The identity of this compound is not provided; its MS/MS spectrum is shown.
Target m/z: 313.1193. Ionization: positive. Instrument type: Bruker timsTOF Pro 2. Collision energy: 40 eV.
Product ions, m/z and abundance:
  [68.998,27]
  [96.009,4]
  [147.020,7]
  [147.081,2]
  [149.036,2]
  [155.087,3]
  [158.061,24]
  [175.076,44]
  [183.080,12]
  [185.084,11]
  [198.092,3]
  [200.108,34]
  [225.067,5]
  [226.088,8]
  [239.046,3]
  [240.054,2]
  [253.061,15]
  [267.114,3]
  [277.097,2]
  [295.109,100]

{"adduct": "[M+H]+", "formula": "C17H16N2O4", "smiles": "CC1(C)Cc2cc(C=Cc3ncc(C(=O)O)c(=O)[nH]3)ccc2O1", "name": "2-[2-(2,2-dimethyl-2,3-dihydro-1-benzofuran-5-yl)ethenyl]-6-oxo-1,6-dihydropyrimidine-5-carboxylic acid"}
